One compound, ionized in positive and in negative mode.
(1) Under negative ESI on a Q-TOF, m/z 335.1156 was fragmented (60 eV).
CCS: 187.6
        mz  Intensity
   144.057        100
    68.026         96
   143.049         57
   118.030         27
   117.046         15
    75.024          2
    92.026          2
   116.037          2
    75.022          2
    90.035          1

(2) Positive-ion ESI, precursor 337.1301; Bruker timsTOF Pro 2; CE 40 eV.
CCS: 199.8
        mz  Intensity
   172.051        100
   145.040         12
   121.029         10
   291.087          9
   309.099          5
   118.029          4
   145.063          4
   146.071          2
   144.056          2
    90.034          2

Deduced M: 336.1229 from 335.1156 as [M-H]-; 336.1228 from 337.1301 as [M+H]+.
Empirical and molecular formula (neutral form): C18H16N4O3. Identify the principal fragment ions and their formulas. from the [M-H]- precursor, 144.057 C8H6N3-; 118.030 C7H4NO-; 68.026 C2H2N3-. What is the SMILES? CCOC(=O)c1ccc(NC(=O)c2ccc(-n3cncn3)cc2)cc1.
